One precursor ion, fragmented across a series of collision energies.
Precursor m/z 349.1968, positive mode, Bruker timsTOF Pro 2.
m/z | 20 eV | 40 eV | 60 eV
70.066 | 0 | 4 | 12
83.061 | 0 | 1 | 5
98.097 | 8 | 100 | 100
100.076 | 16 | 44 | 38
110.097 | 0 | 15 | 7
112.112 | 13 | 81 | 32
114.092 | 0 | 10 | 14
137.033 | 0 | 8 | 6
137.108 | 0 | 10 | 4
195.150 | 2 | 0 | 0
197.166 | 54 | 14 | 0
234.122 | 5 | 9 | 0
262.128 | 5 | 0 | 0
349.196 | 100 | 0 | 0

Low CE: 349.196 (C14H24F3N6O+) most intense. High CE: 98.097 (C6H12N+) most intense.
Question: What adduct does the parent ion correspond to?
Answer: [M+H]+
Question: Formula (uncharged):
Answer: C14H23F3N6O
Question: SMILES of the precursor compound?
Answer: n1(CC(F)(F)F)nnnc1CN1CCCCC1CN1CCOCC1
